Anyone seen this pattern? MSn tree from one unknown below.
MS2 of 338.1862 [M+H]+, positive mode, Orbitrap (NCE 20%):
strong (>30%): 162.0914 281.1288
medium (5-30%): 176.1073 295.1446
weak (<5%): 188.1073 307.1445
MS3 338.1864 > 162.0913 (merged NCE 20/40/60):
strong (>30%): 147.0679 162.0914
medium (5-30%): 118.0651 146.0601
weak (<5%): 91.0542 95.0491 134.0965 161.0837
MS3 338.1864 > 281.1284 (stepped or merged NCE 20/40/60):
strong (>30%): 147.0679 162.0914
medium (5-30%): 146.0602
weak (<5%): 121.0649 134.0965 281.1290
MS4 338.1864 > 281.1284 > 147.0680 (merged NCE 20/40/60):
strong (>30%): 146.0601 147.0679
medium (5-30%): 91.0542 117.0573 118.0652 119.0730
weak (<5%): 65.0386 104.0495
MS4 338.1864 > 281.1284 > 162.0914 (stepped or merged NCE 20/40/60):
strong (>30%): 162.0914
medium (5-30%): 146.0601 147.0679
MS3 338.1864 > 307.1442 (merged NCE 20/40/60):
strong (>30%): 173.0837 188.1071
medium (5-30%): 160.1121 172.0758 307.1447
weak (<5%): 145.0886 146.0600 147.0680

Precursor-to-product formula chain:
C20H24N3O2+ -(C10H12N2O)-> C10H12NO+
C20H24N3O2+ -(C3H7N)-> C17H17N2O2+ -(C7H5NO)-> C10H12NO+
C20H24N3O2+ -(CH5N)-> C19H19N2O2+
formula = C20H23N3O2
name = Phenserine
smiles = CN1CCC2(C)c3cc(OC(=O)Nc4ccccc4)ccc3N(C)C12
